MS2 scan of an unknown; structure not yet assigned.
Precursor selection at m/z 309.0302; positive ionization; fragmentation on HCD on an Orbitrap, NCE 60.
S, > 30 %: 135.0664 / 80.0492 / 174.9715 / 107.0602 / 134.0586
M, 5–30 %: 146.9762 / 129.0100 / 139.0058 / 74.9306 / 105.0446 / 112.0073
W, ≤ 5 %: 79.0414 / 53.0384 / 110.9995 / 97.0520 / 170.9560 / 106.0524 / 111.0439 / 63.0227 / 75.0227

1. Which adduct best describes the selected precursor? [M+H]+
2. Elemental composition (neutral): C13H10Cl2N4O
3. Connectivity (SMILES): Oc1c(Cl)cc(Cl)cc1CNc1ccc2n[nH]nc2c1
